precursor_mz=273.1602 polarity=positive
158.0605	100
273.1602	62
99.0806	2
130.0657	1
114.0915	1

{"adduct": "[M+H]+", "neutral_mass": "272.1525", "formula": "C16H20N2O2", "rdbe": "8", "smiles": "CC(NCc1cc2ccccc2nc1O)C1CCCO1", "instrument": "Bruker timsTOF Pro 2", "collision_energy": "20 eV", "ccs": "164.9"}
